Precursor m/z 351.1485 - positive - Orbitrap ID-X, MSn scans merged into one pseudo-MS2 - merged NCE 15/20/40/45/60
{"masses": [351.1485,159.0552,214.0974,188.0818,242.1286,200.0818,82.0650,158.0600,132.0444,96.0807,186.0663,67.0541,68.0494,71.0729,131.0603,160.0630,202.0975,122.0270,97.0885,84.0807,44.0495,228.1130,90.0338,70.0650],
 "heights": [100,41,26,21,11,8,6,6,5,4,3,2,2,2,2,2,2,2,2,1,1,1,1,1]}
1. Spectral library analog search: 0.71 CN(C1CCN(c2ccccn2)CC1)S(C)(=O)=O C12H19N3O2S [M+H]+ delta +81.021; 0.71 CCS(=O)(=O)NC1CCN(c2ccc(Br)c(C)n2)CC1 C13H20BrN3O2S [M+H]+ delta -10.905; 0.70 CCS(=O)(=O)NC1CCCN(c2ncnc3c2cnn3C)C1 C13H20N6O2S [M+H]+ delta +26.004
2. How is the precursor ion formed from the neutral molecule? [M+H]+
3. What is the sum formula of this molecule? C16H22N4O3S
4. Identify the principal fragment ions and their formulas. 242.1286 C14H16N3O+; 214.0974 C12H12N3O+; 200.0818 C11H10N3O+; 188.0818 C10H10N3O+; 159.0552 C9H7N2O+
5. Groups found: sulfonamide, benzene ring, piperidine, pyrimidine
6. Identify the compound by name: N-methyl-N-[1-(3-methyl-4-oxo-3,4-dihydroquinazolin-2-yl)piperidin-3-yl]methanesulfonamide
7. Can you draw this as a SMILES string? CN(C1CCCN(c2nc3ccccc3c(=O)n2C)C1)S(C)(=O)=O
